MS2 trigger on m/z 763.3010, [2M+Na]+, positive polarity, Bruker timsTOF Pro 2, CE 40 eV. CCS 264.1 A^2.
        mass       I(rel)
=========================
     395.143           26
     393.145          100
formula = C20H23ClN4O
precursor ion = C40H46Cl2N8NaO2+
